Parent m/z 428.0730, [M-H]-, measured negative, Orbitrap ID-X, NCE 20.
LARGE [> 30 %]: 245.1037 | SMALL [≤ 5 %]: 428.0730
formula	C19H20BrN5O2
precursor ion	C19H19BrN5O2-
fragments	245.1037 C12H13N4O2-
groups	amide, lactam, benzene ring, pyrrolidine, pyrimidine, aryl bromide
smiles	O=C(Nc1cncnc1N1CCCC1)C1CC(=O)N(c2cccc(Br)c2)C1
name	1-(3-bromophenyl)-5-oxo-N-[4-(pyrrolidin-1-yl)pyrimidin-5-yl]pyrrolidine-3-carboxamide
